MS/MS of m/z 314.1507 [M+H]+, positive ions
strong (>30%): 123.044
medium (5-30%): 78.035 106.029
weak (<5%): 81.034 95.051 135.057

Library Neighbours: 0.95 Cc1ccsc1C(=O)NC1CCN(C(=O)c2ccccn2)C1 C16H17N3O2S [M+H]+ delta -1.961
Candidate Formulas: C10H25ClN5O2P (-0.1 ppm), C17H19N3O3 (+2.5 ppm), C15H21F2N3S (+3.2 ppm), C12H28ClN3S2 (+6.7 ppm); 34 CHNOPSFCl formulas within 10 ppm
Formula: C17H19N3O3
Precursor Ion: C17H20N3O3+
Fragments: 123.044 C7H7O2+, 106.029 C6H4NO+, 78.035 C5H4N+
Smiles: Cc1cc(C(=O)NC2CCN(C(=O)c3ccccn3)C2)c(C)o1
Instrument: Bruker timsTOF Pro 2
Collision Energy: 40 eV
Ccs: 175.5
